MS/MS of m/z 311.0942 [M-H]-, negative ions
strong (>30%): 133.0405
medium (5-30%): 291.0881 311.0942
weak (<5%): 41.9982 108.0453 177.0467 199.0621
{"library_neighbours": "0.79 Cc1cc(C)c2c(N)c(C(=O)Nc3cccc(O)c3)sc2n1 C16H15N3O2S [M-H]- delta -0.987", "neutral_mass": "312.1023", "candidate_formulas": "C16H13FN4O2 (-2.5 ppm), C8H15ClF2N8O (-3.4 ppm), C9H18F5N2O2P (-3.6 ppm), C10H18ClF5N2O (-4.2 ppm), C10H18ClFN4O4 (+4.5 ppm); 26 CHNOPSFCl formulas within 5 ppm", "formula": "C16H13FN4O2", "fragments": "291.0881 C16H11N4O2-, 199.0621 C10H7N4O-", "rdbe": "12", "smiles": "Oc1cccc(Nc2ncc(F)c(Nc3cccc(O)c3)n2)c1", "instrument": "Orbitrap ID-X", "collision_energy": "45% (normalized)"}
